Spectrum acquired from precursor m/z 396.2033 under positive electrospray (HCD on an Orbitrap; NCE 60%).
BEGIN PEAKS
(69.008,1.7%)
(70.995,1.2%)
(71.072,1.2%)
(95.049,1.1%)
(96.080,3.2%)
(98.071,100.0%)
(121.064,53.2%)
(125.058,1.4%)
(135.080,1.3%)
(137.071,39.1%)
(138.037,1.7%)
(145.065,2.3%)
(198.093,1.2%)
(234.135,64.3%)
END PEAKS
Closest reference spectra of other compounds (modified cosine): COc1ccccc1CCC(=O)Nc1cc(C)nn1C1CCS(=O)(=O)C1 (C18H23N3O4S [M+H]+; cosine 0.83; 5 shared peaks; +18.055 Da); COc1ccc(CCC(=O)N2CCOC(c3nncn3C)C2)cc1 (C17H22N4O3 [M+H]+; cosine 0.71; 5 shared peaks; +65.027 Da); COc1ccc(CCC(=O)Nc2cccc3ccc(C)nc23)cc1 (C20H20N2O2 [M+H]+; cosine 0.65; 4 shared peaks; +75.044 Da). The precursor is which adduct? [M+H]+. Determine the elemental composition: C21H25N5O3. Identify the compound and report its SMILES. c1cc(OC)ccc1CCC(=O)Nc1cc(C)nn1-c1nc(=O)cc(CCC)[nH]1.
